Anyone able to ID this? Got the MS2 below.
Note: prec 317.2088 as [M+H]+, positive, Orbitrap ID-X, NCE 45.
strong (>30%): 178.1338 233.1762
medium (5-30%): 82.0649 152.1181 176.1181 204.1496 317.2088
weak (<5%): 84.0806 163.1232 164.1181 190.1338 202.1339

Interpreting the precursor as [M+H]+ gives M = 317.2088 - 1.0073, i.e. 316.2015 Da.
Entry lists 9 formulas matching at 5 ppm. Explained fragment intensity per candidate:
C8H26ClFN10 +0.2 ppm, 45%
C16H24N6O +1.2 ppm, 100%
C13H25FN6O2 -2.5 ppm, 63%
C14H29N4O2P -4.1 ppm, 63%
C16H24N6O was retained as the molecular formula: +1.2 ppm, RDBE 8, best fragment agreement.
Which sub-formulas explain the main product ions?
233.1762 C13H21N4+, loss of C3H4N2O
204.1496 C12H18N3+, loss of C4H7N3O
178.1338 C10H16N3+, loss of C6H9N3O
152.1181 C8H14N3+, loss of C8H11N3O
82.0649 C5H8N+, loss of C11H17N5O
Substructure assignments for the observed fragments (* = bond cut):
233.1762 *CN1CCN(c2nc(C)nc(C)c2CC)CC1
204.1496 *CCN(CC*)c1nc(C)nc(C)c1CC
152.1181 *N(*)c1nc(C)nc(C)c1CC
Confirmed: C(c1nnc(C)o1)N1CCN(c2nc(C)nc(C)c2CC)CC1 (C16H24N6O).
